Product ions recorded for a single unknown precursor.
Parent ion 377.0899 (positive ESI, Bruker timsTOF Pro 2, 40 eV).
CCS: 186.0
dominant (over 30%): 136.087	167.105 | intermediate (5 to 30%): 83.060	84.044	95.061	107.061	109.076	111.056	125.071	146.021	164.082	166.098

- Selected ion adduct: [M+H]+
- Main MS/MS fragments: 146.021 C6H3F3N+, 136.087 C7H10N3+, 109.076 C6H9N2+
- From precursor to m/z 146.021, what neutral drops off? C8H13N3O3S
- Molecular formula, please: C14H15F3N4O3S
- Identify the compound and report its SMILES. O1CCN(S(=O)(=O)c2ccc(C(F)(F)F)nc2)CC1c1cnn(C)c1
